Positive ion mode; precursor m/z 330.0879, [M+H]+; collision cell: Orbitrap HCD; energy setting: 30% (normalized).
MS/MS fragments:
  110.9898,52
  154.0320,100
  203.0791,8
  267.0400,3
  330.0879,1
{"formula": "C14H14F3N3OS", "smiles": "FC(F)(F)c1cc(C2CC2)n(CCNC(=O)c2ccsc2)n1"}
